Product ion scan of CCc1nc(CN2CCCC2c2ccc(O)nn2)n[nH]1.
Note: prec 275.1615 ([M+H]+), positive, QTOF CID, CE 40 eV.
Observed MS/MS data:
abundant: [110.072 [C5H8N3+] / 149.072 [C8H9N2O+] / 179.130 [C9H15N4+]]
less abundant: [70.065 [C4H8N+] / 82.065 [C5H8N+] / 98.072 [C4H8N3+] / 134.049 / 139.099 [C6H11N4+] / 147.056 [C8H7N2O+] / 161.071 [C9H9N2O+] / 178.098 [C9H12N3O+]]
CCS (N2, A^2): 165.3
